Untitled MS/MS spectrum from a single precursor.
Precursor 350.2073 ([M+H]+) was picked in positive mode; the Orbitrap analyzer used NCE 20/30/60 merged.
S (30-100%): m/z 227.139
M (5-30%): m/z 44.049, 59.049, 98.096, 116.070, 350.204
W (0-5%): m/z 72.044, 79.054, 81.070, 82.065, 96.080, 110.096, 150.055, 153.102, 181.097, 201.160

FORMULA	C18H27N3O4
GROUPS	amide, methoxy, urea, benzene ring, piperidine
SMILES	CCOCC(=O)NCC1CCN(C(=O)Nc2ccccc2OC)CC1
